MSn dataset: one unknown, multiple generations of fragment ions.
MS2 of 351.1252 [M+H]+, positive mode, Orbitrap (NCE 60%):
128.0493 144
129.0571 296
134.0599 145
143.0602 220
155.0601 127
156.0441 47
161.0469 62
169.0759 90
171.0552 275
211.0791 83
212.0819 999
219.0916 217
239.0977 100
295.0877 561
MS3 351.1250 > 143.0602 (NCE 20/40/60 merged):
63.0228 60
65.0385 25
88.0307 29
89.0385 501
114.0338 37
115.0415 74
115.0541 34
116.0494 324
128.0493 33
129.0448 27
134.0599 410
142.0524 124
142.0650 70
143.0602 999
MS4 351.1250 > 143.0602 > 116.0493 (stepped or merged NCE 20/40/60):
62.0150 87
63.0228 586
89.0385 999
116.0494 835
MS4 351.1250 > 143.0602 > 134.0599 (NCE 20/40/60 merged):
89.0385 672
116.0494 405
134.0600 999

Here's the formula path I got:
C19H16FN4O2+ -(C10H9FN2O2)-> C9H7N2+ -(CHN)-> C8H6N+
Q: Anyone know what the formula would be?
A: C19H15FN4O2
Q: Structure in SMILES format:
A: Cc1nnc(-c2ccc3ccn(CC(=O)Nc4ccccc4F)c3c2)o1
